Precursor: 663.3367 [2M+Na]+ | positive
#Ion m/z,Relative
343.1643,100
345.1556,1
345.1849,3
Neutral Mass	320.1736
Formula	C17H24N2O4
Instrument	Bruker timsTOF Pro 2
Collision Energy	40 eV
Ccs	247.4
